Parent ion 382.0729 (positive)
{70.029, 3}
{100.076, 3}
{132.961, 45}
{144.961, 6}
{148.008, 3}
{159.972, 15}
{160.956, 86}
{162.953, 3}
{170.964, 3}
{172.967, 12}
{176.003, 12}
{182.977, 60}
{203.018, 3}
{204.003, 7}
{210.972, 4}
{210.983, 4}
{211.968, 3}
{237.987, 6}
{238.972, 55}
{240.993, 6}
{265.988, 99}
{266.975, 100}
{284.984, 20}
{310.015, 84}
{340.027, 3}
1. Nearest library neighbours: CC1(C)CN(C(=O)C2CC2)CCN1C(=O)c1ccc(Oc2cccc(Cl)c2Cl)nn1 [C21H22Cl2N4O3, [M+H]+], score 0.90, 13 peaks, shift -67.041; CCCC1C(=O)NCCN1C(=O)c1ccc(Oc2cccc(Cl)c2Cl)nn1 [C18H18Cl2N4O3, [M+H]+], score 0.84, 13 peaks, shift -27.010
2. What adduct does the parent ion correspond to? [M+H]+
3. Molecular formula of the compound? C17H17Cl2N3O3
4. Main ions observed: 310.015 C13H10Cl2N3O2+, 265.988 C11H6Cl2N3O+, 160.956 C6H3Cl2O+
5. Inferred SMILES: CCC1COCCN1C(=O)c1ccc(Oc2cccc(Cl)c2Cl)nn1
6. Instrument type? Bruker timsTOF Pro 2
7. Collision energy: 40 eV
8. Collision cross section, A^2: 189.8
